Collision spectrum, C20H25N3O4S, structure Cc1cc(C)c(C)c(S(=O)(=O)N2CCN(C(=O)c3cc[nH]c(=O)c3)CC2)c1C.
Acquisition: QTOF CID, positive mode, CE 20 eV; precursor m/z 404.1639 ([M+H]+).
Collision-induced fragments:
- high, over 30%: 404.164, 340.203, 133.102
- mid, 5 to 30%: 206.093
CCS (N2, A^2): 198.5
